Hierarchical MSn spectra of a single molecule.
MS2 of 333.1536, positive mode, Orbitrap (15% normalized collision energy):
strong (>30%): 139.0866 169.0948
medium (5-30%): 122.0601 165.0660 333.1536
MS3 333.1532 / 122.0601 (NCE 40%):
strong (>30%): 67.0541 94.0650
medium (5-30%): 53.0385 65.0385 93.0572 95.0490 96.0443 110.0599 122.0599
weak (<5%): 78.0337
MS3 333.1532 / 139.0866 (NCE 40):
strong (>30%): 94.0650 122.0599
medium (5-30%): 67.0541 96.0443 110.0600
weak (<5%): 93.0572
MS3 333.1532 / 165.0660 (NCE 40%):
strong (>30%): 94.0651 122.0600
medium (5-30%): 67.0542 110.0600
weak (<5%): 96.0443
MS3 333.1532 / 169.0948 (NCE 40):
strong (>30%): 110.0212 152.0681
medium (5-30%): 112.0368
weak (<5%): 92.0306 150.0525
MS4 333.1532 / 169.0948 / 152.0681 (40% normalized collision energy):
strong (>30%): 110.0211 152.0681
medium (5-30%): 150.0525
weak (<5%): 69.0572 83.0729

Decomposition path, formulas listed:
C14H20F3N4O2+, minus C7H12F3N3O gives C7H8NO+
C14H20F3N4O2+, minus C7H9F3N2O gives C7H11N2O+
C14H20F3N4O2+, minus C6H11F3N2 gives C8H9N2O2+
C14H20F3N4O2+, minus C8H8N2O2 gives C6H12F3N2+, minus H3N gives C6H9F3N+
Question: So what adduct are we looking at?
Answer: [M+H]+
Question: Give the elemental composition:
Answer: C14H19F3N4O2
Question: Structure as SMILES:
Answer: Cc1c[nH]c(=O)c(CNC(=O)NC2CCN(CC(F)(F)F)C2)c1
